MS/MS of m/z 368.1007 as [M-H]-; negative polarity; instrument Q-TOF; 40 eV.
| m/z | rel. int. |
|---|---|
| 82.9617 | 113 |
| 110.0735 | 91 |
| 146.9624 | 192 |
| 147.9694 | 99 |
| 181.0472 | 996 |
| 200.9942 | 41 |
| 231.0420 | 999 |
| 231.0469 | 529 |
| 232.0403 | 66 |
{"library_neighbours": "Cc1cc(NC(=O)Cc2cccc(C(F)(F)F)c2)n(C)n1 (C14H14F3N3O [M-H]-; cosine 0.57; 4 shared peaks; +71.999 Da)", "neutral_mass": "369.1082", "formula": "C12H18F3N5O3S", "fragments": "231.0420 C6H10F3N2O2S-; 147.9694 CHF3NO2S-; 146.9624 CF3NO2S-", "smiles": "CCn1cc(NC(=O)NC2CCN(S(=O)(=O)C(F)(F)F)CC2)cn1"}
